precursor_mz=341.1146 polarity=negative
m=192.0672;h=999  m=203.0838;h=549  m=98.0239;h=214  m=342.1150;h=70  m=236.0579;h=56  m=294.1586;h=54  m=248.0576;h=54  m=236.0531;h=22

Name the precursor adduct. [M-H]-. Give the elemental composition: C18H18N2O5. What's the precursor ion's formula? C18H17N2O5-. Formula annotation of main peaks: 248.0576 C12H10NO5-; 236.0579 C11H10NO5-; 203.0838 C11H11N2O2-; 192.0672 C10H10NO3-; 98.0239 C4H4NO2-. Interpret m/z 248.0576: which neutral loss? C6H7N. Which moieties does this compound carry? carboxylic acid; amide; lactam; benzene ring; furan. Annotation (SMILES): Cc1cc(CNC(=O)C2CC(=O)N(c3ccccc3)C2)oc1C(=O)O. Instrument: Bruker timsTOF Pro 2. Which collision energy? 20 eV. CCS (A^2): 191.5.
